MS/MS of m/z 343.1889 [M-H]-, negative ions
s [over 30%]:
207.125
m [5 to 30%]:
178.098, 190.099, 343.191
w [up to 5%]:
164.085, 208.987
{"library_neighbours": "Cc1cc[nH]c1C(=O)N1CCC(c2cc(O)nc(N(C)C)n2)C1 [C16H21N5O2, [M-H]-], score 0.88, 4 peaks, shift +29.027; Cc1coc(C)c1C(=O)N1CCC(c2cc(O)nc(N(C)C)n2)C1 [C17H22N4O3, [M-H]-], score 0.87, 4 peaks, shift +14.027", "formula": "C17H24N6O2", "precursor_ion": "C17H23N6O2-", "fragments": "207.125 C10H15N4O-, 190.099 C10H12N3O-, 178.098 C9H12N3O-, 164.085 C8H10N3O-", "name": "2-(dimethylamino)-6-{1-[5-(propan-2-yl)-1H-pyrazole-4-carbonyl]pyrrolidin-3-yl}pyrimidin-4-ol", "smiles": "c1(C(C)C)[nH]ncc1C(=O)N1CCC(c2cc(O)nc(N(C)C)n2)C1", "instrument": "Bruker timsTOF Pro 2", "collision_energy": "40 eV", "ccs": "197.3"}
